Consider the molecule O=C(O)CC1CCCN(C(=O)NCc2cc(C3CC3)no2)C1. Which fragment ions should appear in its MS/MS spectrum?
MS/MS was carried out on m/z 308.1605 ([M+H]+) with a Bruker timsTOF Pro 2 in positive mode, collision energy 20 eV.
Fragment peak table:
BEGIN PEAKS
126.092;1.00
139.087;0.15
144.102;0.08
165.066;0.04
170.082;0.05
290.150;0.03
308.161;0.09
END PEAKS
CCS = 171.2
